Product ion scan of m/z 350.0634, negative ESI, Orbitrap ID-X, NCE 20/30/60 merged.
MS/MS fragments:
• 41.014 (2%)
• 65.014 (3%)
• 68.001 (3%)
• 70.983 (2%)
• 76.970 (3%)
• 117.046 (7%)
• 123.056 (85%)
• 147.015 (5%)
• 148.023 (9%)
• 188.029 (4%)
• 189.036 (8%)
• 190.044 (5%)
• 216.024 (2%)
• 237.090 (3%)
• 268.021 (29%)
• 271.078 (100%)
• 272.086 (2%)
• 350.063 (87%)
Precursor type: [M-H]-. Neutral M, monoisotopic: 351.0711. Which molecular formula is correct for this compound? C15H17N3O3S2. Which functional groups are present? amide; aniline nitrogen; sulfonamide; benzene ring; thiazole. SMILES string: C=CCCC(=O)Nc1nc(-c2ccc(NS(C)(=O)=O)cc2)cs1.
